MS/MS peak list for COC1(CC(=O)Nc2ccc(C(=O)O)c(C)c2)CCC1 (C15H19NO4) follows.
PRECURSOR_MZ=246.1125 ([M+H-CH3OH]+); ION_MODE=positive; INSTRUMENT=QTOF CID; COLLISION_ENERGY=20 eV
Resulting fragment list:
# intense (30-100%)
178.0508,246.1132
# moderate (5-30%)
69.0702,134.0607,135.0444,150.0554,202.1228,204.1025
Collision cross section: 159.8
